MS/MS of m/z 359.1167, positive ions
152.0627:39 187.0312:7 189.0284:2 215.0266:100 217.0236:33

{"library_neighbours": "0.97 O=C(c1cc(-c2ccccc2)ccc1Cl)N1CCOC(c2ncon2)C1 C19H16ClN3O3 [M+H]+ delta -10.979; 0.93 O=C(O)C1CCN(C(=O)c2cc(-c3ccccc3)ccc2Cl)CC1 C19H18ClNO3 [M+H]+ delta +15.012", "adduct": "[M+H]+", "formula": "C19H19ClN2O3", "fragments": "215.0266 C13H8ClO+, 187.0312 C12H8Cl+, 152.0627 C12H8+", "smiles": "NC(=O)C1(O)CCN(C(=O)c2cc(-c3ccccc3)ccc2Cl)CC1", "instrument": "Bruker timsTOF Pro 2", "collision_energy": "40 eV", "ccs": "185.8"}
